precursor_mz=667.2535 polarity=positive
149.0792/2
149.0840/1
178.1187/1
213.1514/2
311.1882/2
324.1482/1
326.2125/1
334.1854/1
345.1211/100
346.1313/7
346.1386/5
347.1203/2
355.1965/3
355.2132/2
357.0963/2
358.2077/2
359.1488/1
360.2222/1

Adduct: [2M+Na]+
Formula: C19H18N2O3
Fragments: 345.1211 C19H18N2NaO3+
Instrument: Bruker timsTOF Pro 2
Collision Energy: 40 eV
Ccs: 255.1
